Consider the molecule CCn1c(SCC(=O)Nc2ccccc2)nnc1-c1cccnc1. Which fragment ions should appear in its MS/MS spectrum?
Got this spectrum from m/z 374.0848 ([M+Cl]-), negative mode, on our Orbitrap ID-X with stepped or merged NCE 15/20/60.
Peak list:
177.023 30
205.054 72
236.093 15
338.107 100
374.085 16
